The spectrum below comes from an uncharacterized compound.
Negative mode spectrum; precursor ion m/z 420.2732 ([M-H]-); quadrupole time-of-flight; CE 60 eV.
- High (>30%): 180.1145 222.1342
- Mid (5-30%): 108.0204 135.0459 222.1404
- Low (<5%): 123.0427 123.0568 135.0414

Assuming [M-H]-, subtracting the adduct gives 420.2732 + 1.0073 = 421.2805 Da for the neutral.
Got 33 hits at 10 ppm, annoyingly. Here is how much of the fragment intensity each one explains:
C20H35N7O3 +0.8 ppm, 100%
C18H37F2N7S +1.3 ppm, 98%
C23H39N3O2S +9.9 ppm, 98%
In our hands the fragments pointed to C20H35N7O3: +0.8 ppm, RDBE 7.
MS2 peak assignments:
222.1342 C10H16N5O-, loss of C10H18N2O2
180.1145 C9H14N3O-, loss of C11H20N4O2
123.0568 C6H7N2O-, loss of C14H27N5O2
108.0204 C4H2N3O-, loss of C16H32N4O2
Observed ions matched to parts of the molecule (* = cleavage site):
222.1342 *N1CCC(N(C)Cc2cc(=O)[nH]c(N)n2)C1
108.0204 *c1cc(=O)[nH]c(N)n1
These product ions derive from C1C(C)OC(C)CN1CCCNC(=O)N1CCC(N(C)Cc2cc(=O)[nH]c(N)n2)C1, molecular formula C20H35N7O3.
